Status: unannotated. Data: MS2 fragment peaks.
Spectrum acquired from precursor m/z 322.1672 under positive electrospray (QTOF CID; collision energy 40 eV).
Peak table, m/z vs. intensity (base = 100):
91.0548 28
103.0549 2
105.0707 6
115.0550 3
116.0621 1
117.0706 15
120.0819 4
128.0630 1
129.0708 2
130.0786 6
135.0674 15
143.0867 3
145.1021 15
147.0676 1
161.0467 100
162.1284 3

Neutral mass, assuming [M+H]+: 322.1672 - 1.0073 = 321.1599 Da.
Candidates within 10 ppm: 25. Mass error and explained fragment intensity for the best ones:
C15H20FN5O2 -0.6 ppm, 100%
C18H19N5O +3.0 ppm, 99%
C18H27NS2 +4.5 ppm, 91%
C15H23N5OS -7.5 ppm, 99%
Tie-break: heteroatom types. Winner C18H19N5O (+3.0 ppm, RDBE 12); runner-up C15H20FN5O2 needs more element kinds.
Explained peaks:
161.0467 C7H5N4O+, loss of C11H15N
145.1021 C11H13+, loss of C7H7N5O
135.0674 C6H7N4+, loss of C12H13NO
117.0706 C9H9+, loss of C9H11N5O
91.0548 C7H7+, loss of C11H13N5O; benzyl/tropylium
Fragment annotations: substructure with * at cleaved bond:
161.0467 *C(=O)Nc1nc2ccccn2n1
145.1021 *C1C(c2ccccc2)C1(C)C
135.0674 *Nc1nc2ccccn2n1
91.0548 *C(*)c1ccccc1
The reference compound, CC1(C)C(NC(=O)Nc2nc3ccccn3n2)C1c1ccccc1, has the formula C18H19N5O.
